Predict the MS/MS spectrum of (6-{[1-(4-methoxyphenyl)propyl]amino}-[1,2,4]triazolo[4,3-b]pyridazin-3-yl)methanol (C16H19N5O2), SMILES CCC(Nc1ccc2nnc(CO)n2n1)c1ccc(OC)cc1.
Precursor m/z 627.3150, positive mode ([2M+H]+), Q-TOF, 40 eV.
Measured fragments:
m/z 121.0670: 3
m/z 148.0655: 7
m/z 149.0967: 9 <C10H13O+>
m/z 166.0734: 12 <C6H8N5O+>
m/z 314.1613: 100 <C16H20N5O2+>
